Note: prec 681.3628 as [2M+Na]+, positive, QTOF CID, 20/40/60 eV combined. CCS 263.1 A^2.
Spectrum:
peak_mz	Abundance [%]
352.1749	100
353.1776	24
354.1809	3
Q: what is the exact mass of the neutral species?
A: 329.1852
Q: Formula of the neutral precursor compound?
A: C17H23N5O2
